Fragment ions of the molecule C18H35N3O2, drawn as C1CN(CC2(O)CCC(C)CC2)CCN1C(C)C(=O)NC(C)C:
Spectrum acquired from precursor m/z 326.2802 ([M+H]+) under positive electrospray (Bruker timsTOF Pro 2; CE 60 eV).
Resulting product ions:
221.202 94
125.108 87
113.107 124
112.099 260
111.092 505
109.101 186
99.091 63
97.076 999
96.069 108
84.081 353
83.061 214
82.065 72
81.070 80
70.066 97
68.050 105
67.054 129
